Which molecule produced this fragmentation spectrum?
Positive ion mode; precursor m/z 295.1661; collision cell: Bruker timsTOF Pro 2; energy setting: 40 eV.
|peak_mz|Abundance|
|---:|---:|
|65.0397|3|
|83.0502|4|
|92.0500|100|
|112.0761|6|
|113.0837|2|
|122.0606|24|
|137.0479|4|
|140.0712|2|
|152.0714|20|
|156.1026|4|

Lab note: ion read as [M+H]+, so M = 295.1661 - 1.0073 = 294.1588 Da.
Within 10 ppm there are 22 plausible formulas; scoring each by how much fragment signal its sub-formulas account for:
C16H18N6 -1.6 ppm, 59%
C15H22N2O4 +2.9 ppm, 96%
C13H19FN6O -5.5 ppm, 80%
C15H23ClN4 -7.8 ppm, 59%
Checked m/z 152.0714 again - fits C8H10NO2+ under C15H22N2O4, nothing fits under C13H19FN6O.
Top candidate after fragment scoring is C15H22N2O4 at +2.9 ppm with RDBE 6.
With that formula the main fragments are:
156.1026 C8H14NO2+, loss of C7H9NO2
152.0714 C8H10NO2+, loss of C7H13NO2
137.0479 C7H7NO2+, loss of C8H16NO2
122.0606 C7H8NO+, loss of C8H15NO3
112.0761 C6H10NO+, loss of C9H13NO3
92.0500 C6H6N+, loss of C9H17NO4
83.0502 C5H7O+, loss of C10H16N2O3
Portions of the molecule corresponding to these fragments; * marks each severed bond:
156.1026 *CN1CCOCC12CCOC2
152.0714 *Cc1nccc(OC)c1OC
137.0479 *c1nccc(OC)c1OC
83.0502 *CC1(*)CCOC1
Annotation: COc1ccnc(CN2CCOCC23CCOC3)c1OC, C15H22N2O4
